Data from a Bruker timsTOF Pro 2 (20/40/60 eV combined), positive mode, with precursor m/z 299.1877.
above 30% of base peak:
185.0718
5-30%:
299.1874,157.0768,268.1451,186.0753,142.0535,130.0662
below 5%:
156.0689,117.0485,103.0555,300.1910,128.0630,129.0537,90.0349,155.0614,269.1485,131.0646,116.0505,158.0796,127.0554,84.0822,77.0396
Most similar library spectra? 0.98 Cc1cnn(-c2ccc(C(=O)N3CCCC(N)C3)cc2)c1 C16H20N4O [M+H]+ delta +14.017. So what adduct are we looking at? [M+H]+. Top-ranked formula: C17H22N4O. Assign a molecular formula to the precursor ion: C17H23N4O+. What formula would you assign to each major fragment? 268.1451 C16H18N3O+, 185.0718 C11H9N2O+, 157.0768 C10H9N2+, 142.0535 C9H6N2+, 130.0662 C9H8N+. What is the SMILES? CNC1CCCN(C(=O)c2ccc(-n3cc(C)cn3)cc2)C1. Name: N-methyl-1-[4-(4-methyl-1H-pyrazol-1-yl)benzoyl]piperidin-3-amine.
